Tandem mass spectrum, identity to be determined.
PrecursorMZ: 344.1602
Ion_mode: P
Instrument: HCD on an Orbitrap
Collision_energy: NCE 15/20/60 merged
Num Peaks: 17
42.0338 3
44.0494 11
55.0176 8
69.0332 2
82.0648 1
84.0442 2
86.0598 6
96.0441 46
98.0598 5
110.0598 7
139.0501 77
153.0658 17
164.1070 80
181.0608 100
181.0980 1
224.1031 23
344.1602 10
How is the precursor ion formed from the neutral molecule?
[M+H]+
Based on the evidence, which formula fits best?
C18H21N3O4
Structural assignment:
Cc1[nH]c(=O)[nH]c(=O)c1CCC(=O)N1CCOCC1c1ccccc1
State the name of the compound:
6-methyl-5-[3-oxo-3-(3-phenylmorpholin-4-yl)propyl]-1,2,3,4-tetrahydropyrimidine-2,4-dione
